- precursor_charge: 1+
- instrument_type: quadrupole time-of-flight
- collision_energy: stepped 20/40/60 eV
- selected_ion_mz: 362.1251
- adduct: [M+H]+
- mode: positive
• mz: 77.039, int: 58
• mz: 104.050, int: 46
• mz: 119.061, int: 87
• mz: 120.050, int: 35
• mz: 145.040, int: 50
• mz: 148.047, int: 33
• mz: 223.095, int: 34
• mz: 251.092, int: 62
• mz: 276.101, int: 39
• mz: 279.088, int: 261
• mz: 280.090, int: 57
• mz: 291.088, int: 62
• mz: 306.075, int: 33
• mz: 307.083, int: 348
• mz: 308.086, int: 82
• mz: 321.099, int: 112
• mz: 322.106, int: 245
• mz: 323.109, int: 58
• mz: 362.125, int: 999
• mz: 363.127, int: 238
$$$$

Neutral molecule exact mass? 361.1175. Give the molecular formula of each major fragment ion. 322.106 C17H14N4O3+; 321.099 C17H13N4O3+; 307.083 C16H11N4O3+; 291.088 C16H11N4O2+; 279.088 C15H11N4O2+. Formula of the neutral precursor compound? C19H15N5O3. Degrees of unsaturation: 15. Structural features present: methoxy, nitrile, benzene ring, pyrimidine. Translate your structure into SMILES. COc1cc2c(cc1OC)n(CC#N)c(=O)n1nc(-c3ccccc3)nc21. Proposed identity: 2-{8,9-dimethoxy-5-oxo-2-phenyl-5H,6H-[1,2,4]triazolo[1,5-c]quinazolin-6-yl}acetonitrile.
